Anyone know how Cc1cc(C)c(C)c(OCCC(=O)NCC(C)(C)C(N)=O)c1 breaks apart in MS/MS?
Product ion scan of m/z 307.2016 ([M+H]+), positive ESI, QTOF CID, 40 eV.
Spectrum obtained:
70.0653 (56, C4H8N+), 72.0809 (160, C4H10N+), 91.0544 (40, C7H7+), 98.0604 (103, C5H8NO+), 100.0756 (50, C5H10NO+), 119.0859 (434, C9H11+), 121.1020 (52, C9H13+), 126.0917 (269, C7H12NO+), 137.0961 (203, C9H13O+), 149.0966 (999, C10H13O+), 191.1072 (434, C12H15O2+), 244.1703 (23, C16H22NO+)
CCS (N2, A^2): 179.8
